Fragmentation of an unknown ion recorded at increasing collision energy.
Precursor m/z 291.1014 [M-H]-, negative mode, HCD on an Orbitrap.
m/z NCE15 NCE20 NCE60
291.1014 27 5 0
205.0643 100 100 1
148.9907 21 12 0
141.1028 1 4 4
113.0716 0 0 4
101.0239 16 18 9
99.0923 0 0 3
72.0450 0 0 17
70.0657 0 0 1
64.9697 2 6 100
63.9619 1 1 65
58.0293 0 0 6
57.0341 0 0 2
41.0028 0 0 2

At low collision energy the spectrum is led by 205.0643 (C7H13N2O3S-); at high energy, 64.9697 (HO2S-) takes over.
Fragments: 205.0643 C7H13N2O3S-; 148.9907 C4H5O4S-; 72.0450 C3H6NO-; 64.9697 HO2S-; 63.9619 O2S-
Formula: C11H20N2O5S
Smiles: C(C)(=O)N1CCCN(S(=O)(=O)CCCC(=O)O)CC1
